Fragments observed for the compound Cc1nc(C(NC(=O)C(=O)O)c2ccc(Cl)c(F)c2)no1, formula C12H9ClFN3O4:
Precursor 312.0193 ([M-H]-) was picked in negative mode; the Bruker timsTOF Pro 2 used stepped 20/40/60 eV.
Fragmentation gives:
83.025 100
183.013 6
183.999 2
208.993 8
226.019 22
240.035 3
312.021 2
Collision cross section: 237.0
